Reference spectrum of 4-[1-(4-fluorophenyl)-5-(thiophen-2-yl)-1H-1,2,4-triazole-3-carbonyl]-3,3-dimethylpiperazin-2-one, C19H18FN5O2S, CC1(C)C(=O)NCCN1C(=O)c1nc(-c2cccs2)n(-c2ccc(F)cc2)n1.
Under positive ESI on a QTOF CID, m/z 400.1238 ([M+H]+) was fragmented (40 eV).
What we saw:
> 30 %: m/z 315.073; 272.031; 314.087; 271.046; 112.076
5–30 %: m/z 290.043; 289.056
≤ 5 %: m/z 135.036; 312.072
Ion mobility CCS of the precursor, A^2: 198.0
